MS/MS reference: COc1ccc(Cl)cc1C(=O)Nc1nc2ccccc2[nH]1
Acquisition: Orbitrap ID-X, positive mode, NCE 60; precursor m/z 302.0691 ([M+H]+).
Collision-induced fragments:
<mz_array>95.049 105.044 113.015 125.986 129.010 139.006 141.010 169.005 171.992</mz_array>
<intensity_array>5.9 2.3 6.3 12.0 7.8 13.6 2.4 100.0 5.5</intensity_array>
<label>"" "" "C6H6Cl+" "" "C6H6ClO+" "" "C7H6ClO+" "C8H6ClO2+" ""</label>
